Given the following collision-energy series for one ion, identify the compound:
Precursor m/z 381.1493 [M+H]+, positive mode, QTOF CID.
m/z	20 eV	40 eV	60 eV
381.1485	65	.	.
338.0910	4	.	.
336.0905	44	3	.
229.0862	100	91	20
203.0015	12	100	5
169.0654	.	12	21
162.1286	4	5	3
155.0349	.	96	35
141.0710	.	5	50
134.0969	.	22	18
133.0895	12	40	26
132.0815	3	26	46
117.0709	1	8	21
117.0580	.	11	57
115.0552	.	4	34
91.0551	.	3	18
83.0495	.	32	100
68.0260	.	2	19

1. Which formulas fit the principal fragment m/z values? 336.0905 C16H18NO5S+; 203.0015 C7H7O5S+; 134.0969 C9H12N+; 133.0895 C9H11N+; 132.0815 C9H10N+; 117.0709 C9H9+; 117.0580 C8H7N+; 115.0552 C9H7+
2. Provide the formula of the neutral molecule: C18H24N2O5S
3. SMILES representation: COC(=O)c1cc(S(=O)(=O)NC(C)C(c2ccccc2)N(C)C)c(C)o1
